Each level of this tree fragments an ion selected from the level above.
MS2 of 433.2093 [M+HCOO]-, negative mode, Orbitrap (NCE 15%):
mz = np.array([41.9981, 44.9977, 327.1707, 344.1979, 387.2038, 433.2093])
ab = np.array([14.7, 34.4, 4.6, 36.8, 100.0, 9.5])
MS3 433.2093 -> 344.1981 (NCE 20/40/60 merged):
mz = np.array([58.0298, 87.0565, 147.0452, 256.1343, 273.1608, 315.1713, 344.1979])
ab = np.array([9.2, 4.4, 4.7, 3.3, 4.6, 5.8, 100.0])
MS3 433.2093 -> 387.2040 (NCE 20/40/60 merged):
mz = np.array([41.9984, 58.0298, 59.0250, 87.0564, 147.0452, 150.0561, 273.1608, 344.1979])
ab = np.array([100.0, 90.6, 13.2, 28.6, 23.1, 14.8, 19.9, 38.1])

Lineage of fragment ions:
C21H29N4O6- -(C2H3NO3)-> C19H26N3O3-
C21H29N4O6- -(CH2O2)-> C20H27N4O4-
Assigned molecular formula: C20H28N4O4
Propose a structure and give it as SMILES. COc1cc(C)ccc1C(=O)N1CCC2(NC(=O)CCNC(N)=O)CCCC12
